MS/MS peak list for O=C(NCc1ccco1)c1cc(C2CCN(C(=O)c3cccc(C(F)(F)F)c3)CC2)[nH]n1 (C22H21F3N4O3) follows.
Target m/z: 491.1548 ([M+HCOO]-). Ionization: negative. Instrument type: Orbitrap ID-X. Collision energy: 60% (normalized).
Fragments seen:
Abundant, over 30%: 121.0761 / 188.0313 / 194.0407 / 41.9979 [CNO-].
